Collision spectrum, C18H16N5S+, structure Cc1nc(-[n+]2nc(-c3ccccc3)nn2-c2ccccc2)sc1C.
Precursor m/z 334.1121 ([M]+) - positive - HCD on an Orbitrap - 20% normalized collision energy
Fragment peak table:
#ProductMz  int  label
53.0386  0.08
77.0386  0.23  C6H5+
95.0491  1.00
105.0447  0.44
126.0247  0.04
127.0325  0.02
203.0639  0.21
229.0671  0.10
230.0750  0.66
306.1063  0.10
334.1121  0.22  C18H16N5S+
